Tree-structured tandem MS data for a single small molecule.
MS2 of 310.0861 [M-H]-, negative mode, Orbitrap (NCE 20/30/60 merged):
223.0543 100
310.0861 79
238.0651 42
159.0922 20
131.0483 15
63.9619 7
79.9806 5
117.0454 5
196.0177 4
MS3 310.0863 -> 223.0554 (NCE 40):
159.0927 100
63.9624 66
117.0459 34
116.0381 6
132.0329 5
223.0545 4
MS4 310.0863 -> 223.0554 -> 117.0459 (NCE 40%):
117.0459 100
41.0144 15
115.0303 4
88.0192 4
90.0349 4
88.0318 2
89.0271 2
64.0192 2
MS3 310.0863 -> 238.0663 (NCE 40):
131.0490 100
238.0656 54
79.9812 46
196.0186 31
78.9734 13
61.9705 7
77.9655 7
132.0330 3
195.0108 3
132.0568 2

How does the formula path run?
C13H16N3O4S- -(C3H5NO2)-> C10H11N2O2S- -(C3H6O2S)-> C7H5N2-
C13H16N3O4S- -(C3H4O2)-> C10H12N3O2S-
Molecular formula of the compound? C13H17N3O4S
Putative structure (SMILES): CC(NS(=O)(=O)c1ccc2c(cnn2C(C)C)c1)C(=O)O
